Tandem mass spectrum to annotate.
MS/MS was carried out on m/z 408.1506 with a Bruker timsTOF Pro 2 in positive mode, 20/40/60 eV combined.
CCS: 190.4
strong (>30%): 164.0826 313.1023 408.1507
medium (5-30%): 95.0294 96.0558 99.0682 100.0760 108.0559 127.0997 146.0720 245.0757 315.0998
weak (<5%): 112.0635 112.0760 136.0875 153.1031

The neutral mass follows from [M+H]+ as 408.1506 - 1.0073 = 407.1433 Da.
Accurate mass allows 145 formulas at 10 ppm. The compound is C18H22FN5O3S (+1.4 ppm, 10 rings plus double bonds).
Annotated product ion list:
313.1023 C14H18FN2O3S+, loss of C4H5N3
245.0757 C10H14FN2O2S+, loss of C8H9N3O
112.0760 C6H10NO+, loss of C12H13FN4O2S
108.0559 C5H6N3+, loss of C13H17FN2O3S
100.0760 C5H10NO+, loss of C13H13FN4O2S
96.0558 C4H6N3+, loss of C14H17FN2O3S
95.0294 C6H4F+, loss of C12H19N5O3S
Structural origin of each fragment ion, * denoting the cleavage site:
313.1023 *CCCC(=O)N1CCN(S(=O)(=O)c2cccc(F)c2)CC1
245.0757 *N1CCN(S(=O)(=O)c2cccc(F)c2)CC1
108.0559 *CNc1ncccn1
96.0558 *Nc1ncccn1
Taken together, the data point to 1-[4-(3-fluorobenzenesulfonyl)piperazin-1-yl]-4-[(pyrimidin-2-yl)amino]butan-1-one (C18H22FN5O3S; O=C(CCCNc1ncccn1)N1CCN(S(=O)(=O)c2cccc(F)c2)CC1).
